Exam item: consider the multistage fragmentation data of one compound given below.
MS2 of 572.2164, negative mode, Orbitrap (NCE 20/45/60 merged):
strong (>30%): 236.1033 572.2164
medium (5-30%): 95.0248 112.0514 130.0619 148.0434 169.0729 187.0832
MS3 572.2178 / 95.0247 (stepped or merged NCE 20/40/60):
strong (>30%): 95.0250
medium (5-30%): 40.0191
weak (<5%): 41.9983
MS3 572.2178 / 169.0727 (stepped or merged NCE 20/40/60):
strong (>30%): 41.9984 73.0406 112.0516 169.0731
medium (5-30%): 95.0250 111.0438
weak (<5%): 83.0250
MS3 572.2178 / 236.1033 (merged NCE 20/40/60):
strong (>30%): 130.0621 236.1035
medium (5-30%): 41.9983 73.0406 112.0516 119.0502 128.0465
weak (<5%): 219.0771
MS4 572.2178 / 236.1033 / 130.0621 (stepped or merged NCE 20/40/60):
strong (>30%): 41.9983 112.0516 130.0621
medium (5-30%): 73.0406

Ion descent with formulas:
C27H34N5O7S-, minus C23H31N3O6S gives C4H3N2O-
C27H34N5O7S-, minus C21H25NO5S gives C6H9N4O2-
C27H34N5O7S-, minus C16H20N2O4S gives C11H14N3O3-, minus C7H6O gives C4H8N3O2-
- Precursor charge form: [M-H]-
- Give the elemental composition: C27H35N5O7S
- NP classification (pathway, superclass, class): Amino acids and Peptides / Small peptides
- Common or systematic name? MET-enkephalin
- What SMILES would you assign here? CSCCC(NC(=O)C(Cc1ccccc1)NC(=O)CNC(=O)CNC(=O)C(N)Cc1ccc(O)cc1)C(=O)O
- What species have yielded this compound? Mytilus edulis
